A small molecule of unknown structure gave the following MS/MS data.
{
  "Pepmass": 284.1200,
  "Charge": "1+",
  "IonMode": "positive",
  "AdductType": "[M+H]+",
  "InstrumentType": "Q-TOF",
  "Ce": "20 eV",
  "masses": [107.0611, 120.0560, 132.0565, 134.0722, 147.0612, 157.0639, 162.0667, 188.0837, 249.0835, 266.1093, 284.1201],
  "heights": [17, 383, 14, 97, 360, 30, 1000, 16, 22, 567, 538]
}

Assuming [M+H]+, what neutral mass results? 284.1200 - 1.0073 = 283.1127 Da.
Taking C16H14FN3O from the 22 candidates at 10 ppm (+2.2 ppm error, RDBE 11).
Reading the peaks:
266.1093 C16H13FN3+, loss of water (H2O)
162.0667 C8H8N3O+, loss of C8H7F
147.0612 C10H8F+, loss of C6H7N3O
120.0560 C6H6N3+, loss of C10H9FO
Observed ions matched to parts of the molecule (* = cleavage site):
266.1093 *C1CC(c2cccc(F)c2)N(c2ncccc2C#N)C1
162.0667 *C(O)CN(*)c1ncccc1C#N
120.0560 *N(*)c1ncccc1C#N
Confirmed: C(#N)c1cccnc1N1CC(O)CC1c1cccc(F)c1 (C16H14FN3O).
